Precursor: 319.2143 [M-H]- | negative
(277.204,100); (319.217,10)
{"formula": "C17H28N4O2", "neutral_losses": "C2H2O (ketene) to 277.204", "smiles": "CC(=O)N1CCCCC1C(=O)Nc1cnn(CCC(C)C)c1C", "instrument": "Bruker timsTOF Pro 2", "collision_energy": "20 eV", "ccs": "187.2"}
